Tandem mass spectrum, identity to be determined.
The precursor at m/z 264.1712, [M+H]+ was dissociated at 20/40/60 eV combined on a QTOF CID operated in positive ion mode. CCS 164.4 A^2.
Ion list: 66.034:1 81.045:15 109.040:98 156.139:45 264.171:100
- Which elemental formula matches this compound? C14H21N3O2
- Proposed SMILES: Cc1nc(C(=O)N2CCC3(CCOCC3)CC2)c[nH]1
